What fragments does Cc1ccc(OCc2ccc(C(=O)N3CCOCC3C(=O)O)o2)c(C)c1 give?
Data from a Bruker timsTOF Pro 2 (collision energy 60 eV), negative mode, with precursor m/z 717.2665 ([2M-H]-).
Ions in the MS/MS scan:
strong (>30%): 121.065 245.082
medium (5-30%): 124.016 186.069 201.092
weak (<5%): 80.027 145.065 159.081 314.140 358.128
Ion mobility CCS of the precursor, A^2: 257.2
